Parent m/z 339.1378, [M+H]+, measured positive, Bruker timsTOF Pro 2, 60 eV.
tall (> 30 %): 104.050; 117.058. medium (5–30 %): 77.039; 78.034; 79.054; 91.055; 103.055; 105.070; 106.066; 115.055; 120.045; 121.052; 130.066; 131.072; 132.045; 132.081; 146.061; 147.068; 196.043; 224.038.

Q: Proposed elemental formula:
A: C16H22N2O4S
Q: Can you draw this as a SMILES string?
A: CC(NC(=O)c1cccc(N2CCCS2(=O)=O)c1)C1CCCO1
